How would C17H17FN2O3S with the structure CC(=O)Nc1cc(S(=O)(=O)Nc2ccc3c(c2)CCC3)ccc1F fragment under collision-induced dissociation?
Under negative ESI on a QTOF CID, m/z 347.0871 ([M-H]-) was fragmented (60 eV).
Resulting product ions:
88.020 [3%] (C6H2N-)
90.035 [3%] (C6H4N-)
91.019 [15%]
109.033 [5%]
130.067 [26%] (C9H8N-)
131.038 [100%] (C8H5NO-)
132.082 [83%] (C9H10N-)
